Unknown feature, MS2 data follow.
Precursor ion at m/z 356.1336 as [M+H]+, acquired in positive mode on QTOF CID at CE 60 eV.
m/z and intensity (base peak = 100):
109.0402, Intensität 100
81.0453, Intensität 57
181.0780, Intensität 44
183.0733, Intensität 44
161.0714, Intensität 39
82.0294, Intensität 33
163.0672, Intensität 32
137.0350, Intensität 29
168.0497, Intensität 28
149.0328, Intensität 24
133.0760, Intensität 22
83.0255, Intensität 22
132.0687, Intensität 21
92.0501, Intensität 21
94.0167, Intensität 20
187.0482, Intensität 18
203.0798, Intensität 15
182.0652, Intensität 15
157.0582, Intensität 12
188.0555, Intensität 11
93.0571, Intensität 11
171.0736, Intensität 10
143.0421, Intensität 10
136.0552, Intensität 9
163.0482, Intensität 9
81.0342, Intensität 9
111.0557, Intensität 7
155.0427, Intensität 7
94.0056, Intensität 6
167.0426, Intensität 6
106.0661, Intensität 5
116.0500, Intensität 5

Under [M+H]+, neutral M equals 356.1336 - 1.0073 = 355.1263 Da.
74 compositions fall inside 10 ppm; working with C15H16F3N5O2 (+2.0 ppm; RDBE 9).
Interpreting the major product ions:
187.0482 C8H6F3N2+, loss of C7H11N3O2
183.0733 C9H9F2N2+, loss of C6H8FN3O2
161.0714 C9H9N2O+, loss of C6H8F3N3O
149.0328 C5H4F3N2+, loss of C10H13N3O2
137.0350 C6H5N2O2+, loss of C9H12F3N3
133.0760 C8H9N2+, loss of C7H8F3N3O2
109.0402 C5H5N2O+, loss of C10H12F3N3O
Which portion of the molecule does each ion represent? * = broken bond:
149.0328 *C(*)c1ncc(C(F)(F)F)[nH]1
137.0350 *C(=O)c1ccc(OC)nn1
109.0402 *c1ccc(OC)nn1
We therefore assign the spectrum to COc1ccc(C(=O)N2CCCC(c3ncc(C(F)(F)F)[nH]3)C2)nn1, a compound of formula C15H16F3N5O2.
